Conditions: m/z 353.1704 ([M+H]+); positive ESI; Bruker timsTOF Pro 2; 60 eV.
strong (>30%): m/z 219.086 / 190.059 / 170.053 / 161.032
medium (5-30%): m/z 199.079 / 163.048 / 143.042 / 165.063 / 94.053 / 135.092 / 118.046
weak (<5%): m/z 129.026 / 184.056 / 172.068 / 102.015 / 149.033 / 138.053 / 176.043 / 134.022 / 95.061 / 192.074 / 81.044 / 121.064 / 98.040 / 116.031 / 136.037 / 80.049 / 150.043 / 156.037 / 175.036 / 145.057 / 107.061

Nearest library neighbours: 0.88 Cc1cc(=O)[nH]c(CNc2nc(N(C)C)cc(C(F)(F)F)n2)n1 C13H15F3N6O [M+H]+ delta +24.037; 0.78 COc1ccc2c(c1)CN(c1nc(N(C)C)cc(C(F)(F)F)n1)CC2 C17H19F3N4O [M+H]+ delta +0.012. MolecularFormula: C16H19F3N6. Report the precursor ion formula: C16H20F3N6+. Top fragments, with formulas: 219.086 C8H10F3N4+, 190.059 C7H7F3N3+, 170.053 C7H6F2N3+. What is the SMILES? CN(C)c1cc(C(F)(F)F)nc(N2CCc3c(ncn3C3CC3)C2)n1.
